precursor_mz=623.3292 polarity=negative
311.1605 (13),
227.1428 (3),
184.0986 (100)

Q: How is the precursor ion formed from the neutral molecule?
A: [2M-H]-
Q: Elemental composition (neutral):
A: C15H24N2O5
Q: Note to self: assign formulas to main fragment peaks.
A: 311.1605 C15H23N2O5-; 184.0986 C9H14NO3-
Q: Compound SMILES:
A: O=C(O)CC1CN(C(=O)CN2CCCCCCC2=O)CCO1
Q: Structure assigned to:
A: 2-{4-[2-(2-oxoazocan-1-yl)acetyl]morpholin-2-yl}acetic acid
Q: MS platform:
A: Bruker timsTOF Pro 2
Q: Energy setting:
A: 60 eV
Q: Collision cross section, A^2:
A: 241.8
